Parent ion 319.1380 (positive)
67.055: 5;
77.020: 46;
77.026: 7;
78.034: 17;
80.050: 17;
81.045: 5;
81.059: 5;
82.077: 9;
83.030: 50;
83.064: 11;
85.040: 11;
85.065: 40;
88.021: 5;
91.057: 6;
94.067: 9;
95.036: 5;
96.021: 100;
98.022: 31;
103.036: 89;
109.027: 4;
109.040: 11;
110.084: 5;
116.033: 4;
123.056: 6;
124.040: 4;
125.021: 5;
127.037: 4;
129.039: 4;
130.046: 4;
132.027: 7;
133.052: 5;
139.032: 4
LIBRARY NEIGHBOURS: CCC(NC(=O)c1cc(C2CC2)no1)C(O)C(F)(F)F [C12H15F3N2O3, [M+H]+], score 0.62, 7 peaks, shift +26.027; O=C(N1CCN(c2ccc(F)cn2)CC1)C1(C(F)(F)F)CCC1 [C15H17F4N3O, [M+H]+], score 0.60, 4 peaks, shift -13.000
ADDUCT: [M+H]+
FORMULA: C13H17F3N4O2
FRAGMENTS: 123.056 C6H7N2O+, 109.040 C5H5N2O+, 103.036 C5H5F2+, 98.022 C2H3F3N+, 85.065 C5H9O+, 80.050 C5H6N+, 78.034 C5H4N+, 77.020 C3H3F2+
RDBE: 6
SMILES: O=C(NC(C1CC1)C(F)(F)F)c1cn(C2CCOCC2)nn1
INSTRUMENT: Bruker timsTOF Pro 2
COLLISION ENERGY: 60 eV
CCS: 176.2
